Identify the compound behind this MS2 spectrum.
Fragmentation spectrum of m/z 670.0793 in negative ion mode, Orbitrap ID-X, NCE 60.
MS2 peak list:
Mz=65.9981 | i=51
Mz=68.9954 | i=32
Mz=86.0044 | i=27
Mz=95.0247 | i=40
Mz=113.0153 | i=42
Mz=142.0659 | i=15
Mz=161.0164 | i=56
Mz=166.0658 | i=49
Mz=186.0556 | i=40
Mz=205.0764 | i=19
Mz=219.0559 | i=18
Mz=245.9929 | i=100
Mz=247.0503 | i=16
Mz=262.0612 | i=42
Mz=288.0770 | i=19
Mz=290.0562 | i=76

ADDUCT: [M+HCOO]-
FORMULA: C26H17ClF9N3O3
SMILES: C1C(c2ccc(C(=O)NCC(=O)NCC(F)(F)F)c3ccccc23)=NOC1(c1cc(Cl)cc(C(F)(F)F)c1)C(F)(F)F
NAME: Afoxolaner
